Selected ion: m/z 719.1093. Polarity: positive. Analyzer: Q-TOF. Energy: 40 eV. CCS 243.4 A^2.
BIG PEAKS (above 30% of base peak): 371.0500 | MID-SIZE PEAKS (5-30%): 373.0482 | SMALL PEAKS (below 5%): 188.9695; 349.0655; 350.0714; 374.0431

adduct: [2M+Na]+
neutral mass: 348.0602
formula: C16H16N2O3S2
